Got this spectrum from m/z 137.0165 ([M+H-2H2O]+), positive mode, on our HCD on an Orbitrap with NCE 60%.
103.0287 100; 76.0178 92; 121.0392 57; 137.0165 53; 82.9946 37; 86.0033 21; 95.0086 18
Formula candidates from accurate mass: C5H10ClFO3 (+0.6 ppm), C4H10FO4P (+1.6 ppm), C6H8N2O2S (-1.7 ppm); 4 CHNOPSFCl formulas within 5 ppm
Provide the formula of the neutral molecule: C6H8N2O2S
Groups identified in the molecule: carboxylic acid, thiazole
Proposed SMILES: CCNc1scnc1C(=O)O
